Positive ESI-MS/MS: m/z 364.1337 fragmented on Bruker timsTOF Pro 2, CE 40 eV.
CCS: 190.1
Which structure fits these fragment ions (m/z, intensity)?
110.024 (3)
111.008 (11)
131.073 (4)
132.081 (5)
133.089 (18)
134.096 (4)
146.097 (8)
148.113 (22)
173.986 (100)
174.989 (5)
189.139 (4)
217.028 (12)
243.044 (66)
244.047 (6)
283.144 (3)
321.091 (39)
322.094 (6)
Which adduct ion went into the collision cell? [M+H]+. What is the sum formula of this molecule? C17H21N3O4S. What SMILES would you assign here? Cc1cccc(N2CCN(C(=O)c3ccc(S(N)(=O)=O)o3)CC2)c1C.
